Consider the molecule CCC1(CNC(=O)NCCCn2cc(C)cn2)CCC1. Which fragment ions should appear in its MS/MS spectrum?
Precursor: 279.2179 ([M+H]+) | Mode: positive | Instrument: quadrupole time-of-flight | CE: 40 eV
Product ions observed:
83.060:3[C4H7N2+] 95.060:25[C5H7N2+] 101.071:9[C4H9N2O+] 123.092:100[C7H11N2+] 166.098:26[C8H12N3O+] 197.166:3[C11H21N2O+]
CCS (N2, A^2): 173.8
